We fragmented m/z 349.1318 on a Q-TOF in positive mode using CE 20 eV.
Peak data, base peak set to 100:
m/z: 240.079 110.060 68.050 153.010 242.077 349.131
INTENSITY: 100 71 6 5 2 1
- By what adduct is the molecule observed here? [M+H]+
- Monoisotopic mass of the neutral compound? 348.1241
- Ion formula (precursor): C18H22ClN2O3+
- Which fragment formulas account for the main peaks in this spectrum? 240.079 C12H15ClNO2+, 110.060 C6H8NO+, 68.050 C4H6N+
- Determine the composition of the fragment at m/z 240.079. C12H15ClNO2+
- For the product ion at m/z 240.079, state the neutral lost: C6H7NO
- Based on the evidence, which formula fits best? C18H21ClN2O3
- What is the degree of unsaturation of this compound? 9
- Detected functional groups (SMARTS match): amide; benzene ring; pyrrolidine; aryl chloride
- Structural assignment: Cc1noc(C)c1COC1CCN(C(=O)c2cccc(Cl)c2C)C1
- What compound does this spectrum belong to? 4-({[1-(3-chloro-2-methylbenzoyl)pyrrolidin-3-yl]oxy}methyl)-3,5-dimethyl-1,2-oxazole
